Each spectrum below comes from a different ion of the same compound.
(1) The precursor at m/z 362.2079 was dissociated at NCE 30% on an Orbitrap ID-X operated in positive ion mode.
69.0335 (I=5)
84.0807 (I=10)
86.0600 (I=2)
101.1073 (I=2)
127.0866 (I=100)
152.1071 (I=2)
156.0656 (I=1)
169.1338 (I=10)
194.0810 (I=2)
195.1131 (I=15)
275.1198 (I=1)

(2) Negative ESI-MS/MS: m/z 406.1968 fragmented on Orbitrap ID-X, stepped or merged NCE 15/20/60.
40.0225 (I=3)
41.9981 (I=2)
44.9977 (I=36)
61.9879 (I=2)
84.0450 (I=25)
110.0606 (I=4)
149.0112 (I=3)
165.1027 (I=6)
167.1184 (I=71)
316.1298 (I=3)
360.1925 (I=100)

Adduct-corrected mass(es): 361.2006 from 362.2079 as [M+H]+, 361.1986 from 406.1968 as [M+HCOO]-.
{"formula": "C19H27N3O4", "fragments": "from the [M+H]+ precursor, 195.1131 C10H15N2O2+, 169.1338 C9H17N2O+, 127.0866 C6H11N2O+, 84.0807 C5H10N+, 69.0335 C4H5O+", "smiles": "CCOc1cc(NC(=O)N2CCC(NC(=O)C3CC3)CC2)ccc1OC"}
